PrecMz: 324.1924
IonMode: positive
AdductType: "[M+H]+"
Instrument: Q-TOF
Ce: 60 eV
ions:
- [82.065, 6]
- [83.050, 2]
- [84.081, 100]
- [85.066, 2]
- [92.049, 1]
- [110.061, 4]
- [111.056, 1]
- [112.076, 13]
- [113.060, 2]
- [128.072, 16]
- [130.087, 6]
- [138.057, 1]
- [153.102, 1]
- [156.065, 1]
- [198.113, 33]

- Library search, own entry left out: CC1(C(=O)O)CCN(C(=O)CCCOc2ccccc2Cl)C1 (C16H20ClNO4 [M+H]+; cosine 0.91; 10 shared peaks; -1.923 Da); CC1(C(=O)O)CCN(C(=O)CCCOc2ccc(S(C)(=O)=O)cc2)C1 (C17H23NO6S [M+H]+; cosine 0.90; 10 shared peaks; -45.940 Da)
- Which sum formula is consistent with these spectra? C16H25N3O4
- Fragment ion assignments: 198.113 C10H16NO3+, 130.087 C6H12NO2+, 128.072 C6H10NO2+, 112.076 C6H10NO+, 110.061 C6H8NO+, 84.081 C5H10N+, 82.065 C5H8N+
- So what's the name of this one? 1-[4-(3-tert-butyl-1,2,4-oxadiazol-5-yl)butanoyl]-3-methylpyrrolidine-3-carboxylic acid
- SMILES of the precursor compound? CC1(C(=O)O)CCN(C(=O)CCCc2nc(C(C)(C)C)no2)C1
